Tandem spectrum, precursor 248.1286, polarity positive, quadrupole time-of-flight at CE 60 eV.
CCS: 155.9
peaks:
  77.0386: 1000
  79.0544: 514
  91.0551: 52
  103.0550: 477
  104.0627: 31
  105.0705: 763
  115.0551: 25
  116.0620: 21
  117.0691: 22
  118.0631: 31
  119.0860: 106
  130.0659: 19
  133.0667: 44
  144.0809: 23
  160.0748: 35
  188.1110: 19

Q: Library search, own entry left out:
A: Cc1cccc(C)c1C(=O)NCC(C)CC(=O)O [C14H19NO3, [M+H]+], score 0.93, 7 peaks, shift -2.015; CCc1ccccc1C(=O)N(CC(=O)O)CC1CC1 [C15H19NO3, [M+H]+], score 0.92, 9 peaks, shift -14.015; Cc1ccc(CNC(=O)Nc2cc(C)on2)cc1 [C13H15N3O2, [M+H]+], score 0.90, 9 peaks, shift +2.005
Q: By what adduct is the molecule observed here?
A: [M+H-CH3OH]+
Q: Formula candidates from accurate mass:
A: C8H21N7O2S (-0.7 ppm), C15H21NO4 (+1.7 ppm), C12H22FNO5 (-2.4 ppm), C16H17N5 (-3.1 ppm), C8H18FN7O3 (+7.2 ppm); 13 CHNOPSFCl formulas within 10 ppm
Q: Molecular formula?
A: C15H21NO4
Q: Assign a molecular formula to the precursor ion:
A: C14H18NO3+
Q: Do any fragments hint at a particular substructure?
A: 77.0386 = phenyl
Q: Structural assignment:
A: COCCN(CCC(=O)O)C(=O)c1cc(C)cc(C)c1
Q: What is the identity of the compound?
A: 3-[1-(3,5-dimethylphenyl)-N-(2-methoxyethyl)formamido]propanoic acid
